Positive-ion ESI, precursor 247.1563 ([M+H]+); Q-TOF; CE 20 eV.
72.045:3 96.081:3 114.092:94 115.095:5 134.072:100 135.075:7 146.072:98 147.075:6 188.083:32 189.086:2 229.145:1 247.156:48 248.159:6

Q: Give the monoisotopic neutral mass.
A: 246.1481
Q: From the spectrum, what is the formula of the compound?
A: C13H18N4O
Q: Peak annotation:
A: 146.072 C8H8N3+, 134.072 C7H8N3+, 114.092 C6H12NO+
Q: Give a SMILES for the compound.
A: CCCNC(=O)CCNc1nc(C)ccc1C#N
Q: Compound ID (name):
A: 3-[(3-cyano-6-methylpyridin-2-yl)amino]-N-propylpropanamide
